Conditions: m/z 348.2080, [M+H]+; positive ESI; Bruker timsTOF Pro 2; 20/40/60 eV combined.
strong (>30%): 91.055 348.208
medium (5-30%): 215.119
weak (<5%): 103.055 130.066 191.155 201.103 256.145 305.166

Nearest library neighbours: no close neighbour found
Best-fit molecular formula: C22H25N3O
Q: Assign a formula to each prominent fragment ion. 305.166 C20H21N2O+; 256.145 C15H18N3O+; 215.119 C13H15N2O+; 130.066 C9H8N+; 91.055 C7H7+
Can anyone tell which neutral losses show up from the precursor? C7H8 (toluene) to 256.145
Structure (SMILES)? N#Cc1ccc(CCC(=O)N2CCCN(Cc3ccccc3)CC2)cc1
